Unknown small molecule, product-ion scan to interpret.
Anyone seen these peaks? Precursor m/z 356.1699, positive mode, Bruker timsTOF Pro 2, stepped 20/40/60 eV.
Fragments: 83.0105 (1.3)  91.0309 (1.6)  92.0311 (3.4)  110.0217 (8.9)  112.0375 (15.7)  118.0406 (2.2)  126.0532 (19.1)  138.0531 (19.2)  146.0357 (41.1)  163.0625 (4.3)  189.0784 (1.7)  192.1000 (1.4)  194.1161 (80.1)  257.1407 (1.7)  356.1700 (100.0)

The [M+H]+ assignment implies a neutral mass of 356.1699 - 1.0073 = 355.1626 Da.
Elemental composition C16H20F3N5O (+1.8 ppm, RDBE 8), picked from 49 formulas within 10 ppm.
The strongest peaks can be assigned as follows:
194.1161 C9H15F3N+, loss of C7H6N4O
163.0625 C7H7N4O+, loss of C9H14F3N
146.0357 C7H4N3O+, loss of C9H17F3N2
138.0531 C5H7F3N+, loss of C11H14N4O
126.0532 C4H7F3N+, loss of C12H14N4O
112.0375 C3H5F3N+, loss of C13H16N4O
110.0217 C3H3F3N+, loss of C13H18N4O
92.0311 C3H4F2N+, loss of C13H17FN4O
Annotated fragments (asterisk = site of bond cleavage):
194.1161 *C(C)C1CCN(CC(F)(F)F)CC1
163.0625 *NC(=O)c1cc2ncccn2n1
146.0357 *C(=O)c1cc2ncccn2n1
Result: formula C16H20F3N5O, SMILES CC(NC(=O)c1cc2ncccn2n1)C1CCN(CC(F)(F)F)CC1
